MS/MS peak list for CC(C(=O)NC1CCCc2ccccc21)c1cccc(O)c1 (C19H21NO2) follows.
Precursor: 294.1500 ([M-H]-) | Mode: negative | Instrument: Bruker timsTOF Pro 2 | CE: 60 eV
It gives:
# Tall [above 30% of base peak]
106.0428	119.0502	121.0660
# Short [below 5%]
91.0556	93.0712
